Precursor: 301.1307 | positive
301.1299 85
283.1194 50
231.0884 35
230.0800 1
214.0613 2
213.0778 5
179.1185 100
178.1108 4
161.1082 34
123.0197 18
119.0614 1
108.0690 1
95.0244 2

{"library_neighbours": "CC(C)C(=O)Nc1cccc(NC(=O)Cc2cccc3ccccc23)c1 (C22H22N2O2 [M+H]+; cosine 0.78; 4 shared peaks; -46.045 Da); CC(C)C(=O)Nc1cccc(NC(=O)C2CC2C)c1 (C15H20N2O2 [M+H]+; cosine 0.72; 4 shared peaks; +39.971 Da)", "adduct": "[M+H]+", "candidate_formulas": "C15H16N4O3 (+3.9 ppm), C10H25ClN4S2 (+8.4 ppm), C12H17F5N2O (-8.9 ppm); 37 CHNOPSFCl formulas within 10 ppm", "formula": "C15H16N4O3", "fragments": "283.1194 C15H15N4O2+; 231.0884 C11H11N4O2+; 213.0778 C11H9N4O+; 179.1185 C10H15N2O+; 178.1108 C10H14N2O+; 161.1082 C10H13N2+; 123.0197 C5H3N2O2+", "smiles": "CC(C)C(=O)Nc1ccc(NC(=O)c2ccc(=O)[nH]n2)cc1", "instrument": "Bruker timsTOF Pro 2", "collision_energy": "20 eV"}
